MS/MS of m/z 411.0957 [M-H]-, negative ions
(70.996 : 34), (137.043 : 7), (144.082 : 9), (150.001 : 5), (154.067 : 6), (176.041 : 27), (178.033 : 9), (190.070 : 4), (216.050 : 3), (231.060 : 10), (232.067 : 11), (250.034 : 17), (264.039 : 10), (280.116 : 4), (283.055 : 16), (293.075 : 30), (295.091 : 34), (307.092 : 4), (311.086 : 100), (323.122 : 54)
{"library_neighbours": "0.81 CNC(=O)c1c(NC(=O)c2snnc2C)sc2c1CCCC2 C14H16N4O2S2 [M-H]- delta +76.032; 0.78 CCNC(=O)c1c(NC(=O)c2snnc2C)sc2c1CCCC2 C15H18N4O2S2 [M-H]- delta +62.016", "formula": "C20H20N4O2S2", "fragments": "311.086 C17H15N2O2S-; 295.091 C17H15N2OS-; 293.075 C17H13N2OS-; 283.055 C15H11N2O2S-; 232.067 C12H12N2OS-; 231.060 C12H11N2OS-; 178.033 C9H8NOS-; 176.041 C9H8N2S-", "smiles": "Cc1nnsc1C(=O)Nc1sc2c(c1C(=O)NCc1ccccc1)CCCC2", "instrument": "Bruker timsTOF Pro 2", "collision_energy": "40 eV", "ccs": "199.4"}
